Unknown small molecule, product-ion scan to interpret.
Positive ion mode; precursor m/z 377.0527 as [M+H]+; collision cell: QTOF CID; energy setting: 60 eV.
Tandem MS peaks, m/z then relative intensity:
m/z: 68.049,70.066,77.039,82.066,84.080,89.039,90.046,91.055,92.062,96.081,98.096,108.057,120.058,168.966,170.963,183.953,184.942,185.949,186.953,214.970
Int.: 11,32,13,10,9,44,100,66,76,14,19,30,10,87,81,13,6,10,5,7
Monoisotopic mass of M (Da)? 376.0456
Assign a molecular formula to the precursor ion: C14H22BrN2O3S+
MS2 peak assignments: 168.966 C7H6Br+; 92.062 C7H8+; 91.055 C7H7+; 90.046 C7H6+; 89.039 C7H5+
State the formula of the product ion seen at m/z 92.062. C7H8+
Loss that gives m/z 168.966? C7H16N2O3S
Identify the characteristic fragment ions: 77.039 = phenyl, 70.066 = pyrrolinium (proline/pyrrolidine immonium)
Formula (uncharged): C14H21BrN2O3S
What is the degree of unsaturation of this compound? 5
Structural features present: methoxy, secondary amine, sulfonamide, benzene ring, pyrrolidine, aryl bromide
Putative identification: {[1-(5-bromo-2-methoxy-4-methylbenzenesulfonyl)pyrrolidin-2-yl]methyl}(methyl)amine
Proposed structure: CNCC1CCCN1S(=O)(=O)c1cc(Br)c(C)cc1OC
